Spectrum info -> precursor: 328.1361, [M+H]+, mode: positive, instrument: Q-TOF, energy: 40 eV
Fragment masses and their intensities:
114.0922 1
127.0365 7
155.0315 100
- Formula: C16H19F2NO4
- Assign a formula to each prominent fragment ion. 155.0315 C8H5F2O+; 127.0365 C7H5F2+
- What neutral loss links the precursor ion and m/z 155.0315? C8H15NO3
- Ring/double-bond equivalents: 7
- Suggested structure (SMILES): Cc1cc(F)c(C(=O)N(CCC(=O)O)CC2CCCO2)cc1F
